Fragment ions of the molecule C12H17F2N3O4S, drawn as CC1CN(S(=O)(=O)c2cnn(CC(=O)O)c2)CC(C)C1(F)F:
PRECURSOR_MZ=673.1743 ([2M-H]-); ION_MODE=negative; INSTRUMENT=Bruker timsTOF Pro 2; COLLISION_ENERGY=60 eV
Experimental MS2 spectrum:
#1 64.971 61 "HO2S-"
#2 117.996 93 "C3H4NO2S-"
#3 142.991 130
#4 148.094 54 "C7H12F2N-"
#5 161.108 98
#6 192.051 957
#7 212.056 1000 "C7H12F2NO2S-"
#8 245.076 652 "C10H14FN2O2S-"
#9 265.083 221
CCS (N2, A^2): 237.8
